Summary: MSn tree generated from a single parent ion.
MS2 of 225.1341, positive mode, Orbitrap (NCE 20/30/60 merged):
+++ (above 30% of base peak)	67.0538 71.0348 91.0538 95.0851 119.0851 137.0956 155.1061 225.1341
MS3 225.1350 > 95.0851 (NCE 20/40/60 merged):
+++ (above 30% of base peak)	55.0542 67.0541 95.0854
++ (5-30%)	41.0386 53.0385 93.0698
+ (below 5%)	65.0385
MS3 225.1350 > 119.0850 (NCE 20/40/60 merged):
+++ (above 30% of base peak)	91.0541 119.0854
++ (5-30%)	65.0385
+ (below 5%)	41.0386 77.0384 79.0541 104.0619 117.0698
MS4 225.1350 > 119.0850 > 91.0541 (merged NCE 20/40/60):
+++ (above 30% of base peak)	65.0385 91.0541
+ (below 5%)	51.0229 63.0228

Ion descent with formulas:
C10H17N4O2+ -(C3H6N4O2)-> C7H11+
C10H17N4O2+ -(CH6N4O2)-> C9H11+ -(C2H4)-> C7H7+
Adduct	[M+H]+
Formula	C10H16N4O2
Class	Azoles / Tetrazoles
Smiles	O=C(O)CC1(Cn2cnnn2)CCCCC1
